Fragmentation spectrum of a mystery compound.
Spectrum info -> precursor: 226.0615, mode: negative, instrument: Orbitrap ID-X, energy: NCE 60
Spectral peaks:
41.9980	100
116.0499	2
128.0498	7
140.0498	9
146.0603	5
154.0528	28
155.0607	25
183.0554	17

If [M-H]- is correct, the neutral compound is 226.0615 + 1.0073 = 227.0688 Da.
Mass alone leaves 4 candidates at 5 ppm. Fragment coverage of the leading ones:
C9H13ClF3N -0.4 ppm, 0%
C7H10ClN7 +0.7 ppm, 0%
C7H9F4N3O +2.6 ppm, 52%
C12H9N3O2 -3.1 ppm, 100%
The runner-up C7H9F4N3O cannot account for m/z 154.0528, which C12H9N3O2 explains as C10H6N2-.
Preferred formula C12H9N3O2 -- -3.1 ppm, RDBE 10, strongest fragment support.
Reading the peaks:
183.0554 C11H7N2O-, loss of CHNO
155.0607 C10H7N2-, loss of C2HNO2
154.0528 C10H6N2-, loss of C2H2NO2
128.0498 C9H6N-, loss of C3H2N2O2
41.9980 CNO-, loss of C11H8N2O; cyanate
Best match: 5-[(1H-indol-3-yl)methylidene]imidazolidine-2,4-dione (C12H9N3O2), SMILES O=c1[nH]c(O)c(C=C2C=Nc3ccccc32)[nH]1
